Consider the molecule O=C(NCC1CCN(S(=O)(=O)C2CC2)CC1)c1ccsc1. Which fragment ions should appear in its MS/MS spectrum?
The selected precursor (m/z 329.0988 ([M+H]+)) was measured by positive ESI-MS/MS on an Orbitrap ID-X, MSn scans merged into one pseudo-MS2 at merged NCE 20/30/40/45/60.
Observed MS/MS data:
mz,intensity
110.9898,100
82.9949,19
202.0896,16
329.0985,14
241.0463,7
201.0150,5
73.0105,3
138.1276,3
229.0463,2
41.0386,2
